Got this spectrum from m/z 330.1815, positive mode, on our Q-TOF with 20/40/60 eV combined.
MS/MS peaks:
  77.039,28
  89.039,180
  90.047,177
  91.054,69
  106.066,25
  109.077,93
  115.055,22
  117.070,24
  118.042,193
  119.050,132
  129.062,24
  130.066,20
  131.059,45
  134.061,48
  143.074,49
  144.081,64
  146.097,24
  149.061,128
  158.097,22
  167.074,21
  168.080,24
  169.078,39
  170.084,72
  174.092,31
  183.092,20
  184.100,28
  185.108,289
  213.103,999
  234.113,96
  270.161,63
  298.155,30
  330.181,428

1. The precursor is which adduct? [M+H]+
2. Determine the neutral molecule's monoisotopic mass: 329.1739
3. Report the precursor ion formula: C18H24N3O3+
4. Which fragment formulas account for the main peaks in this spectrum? 213.103 C13H13N2O+; 185.108 C12H13N2+; 119.050 C8H7O+; 90.047 C7H6+; 89.039 C7H5+
5. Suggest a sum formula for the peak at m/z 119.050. C8H7O+
6. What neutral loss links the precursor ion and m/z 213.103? C5H11NO2
7. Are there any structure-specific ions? 91.054 = benzyl/tropylium
8. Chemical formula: C18H23N3O3
9. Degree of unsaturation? 9
10. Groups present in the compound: ester, amide, methoxy, benzene ring, pyrazole
11. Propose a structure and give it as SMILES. COC(=O)C(C)(C)NC(=O)c1cccc(Cn2nc(C)cc2C)c1
12. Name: methyl 2-({3-[(3,5-dimethyl-1H-pyrazol-1-yl)methyl]phenyl}formamido)-2-methylpropanoate
